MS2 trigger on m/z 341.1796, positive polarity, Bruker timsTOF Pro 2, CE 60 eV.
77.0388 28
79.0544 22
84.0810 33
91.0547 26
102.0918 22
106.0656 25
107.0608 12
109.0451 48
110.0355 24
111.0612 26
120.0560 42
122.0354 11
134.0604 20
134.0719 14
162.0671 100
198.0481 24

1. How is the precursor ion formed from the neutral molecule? [M+H]+
2. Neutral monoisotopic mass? 340.1711
3. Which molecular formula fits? C16H22F2N4O2
4. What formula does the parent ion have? C16H23F2N4O2+
5. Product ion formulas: 198.0481 C8H6F2N3O+, 120.0560 C6H6N3+, 109.0451 C7H6F+, 106.0656 C7H8N+, 102.0918 C5H12NO+, 91.0547 C7H7+, 84.0810 C5H10N+, 77.0388 C6H5+
6. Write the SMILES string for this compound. O=C(c1cnn2c1NC(C1CC1)CC2C(F)F)N1CCCC(O)C1
